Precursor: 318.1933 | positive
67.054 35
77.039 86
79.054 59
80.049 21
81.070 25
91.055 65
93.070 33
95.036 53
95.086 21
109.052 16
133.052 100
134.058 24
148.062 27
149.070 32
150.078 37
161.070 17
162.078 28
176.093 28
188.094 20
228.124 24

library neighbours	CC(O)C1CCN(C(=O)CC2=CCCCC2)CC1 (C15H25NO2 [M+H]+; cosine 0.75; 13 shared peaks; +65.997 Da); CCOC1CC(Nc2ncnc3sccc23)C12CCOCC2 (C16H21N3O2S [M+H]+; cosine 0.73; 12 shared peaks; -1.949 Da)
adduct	[M+H]+
neutral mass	317.1852
candidate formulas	C11H26F3N5S (-0.2 ppm), C16H23N5O2 (+2.7 ppm), C15H27NO6 (+6.9 ppm); 15 CHNOPSFCl formulas within 10 ppm
formula	C16H23N5O2
precursor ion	C16H24N5O2+
smiles	COCc1cc(N2CCCC3(CCCOC3)C2)n2ncnc2n1
instrument	Bruker timsTOF Pro 2
collision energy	60 eV
ccs	173.5
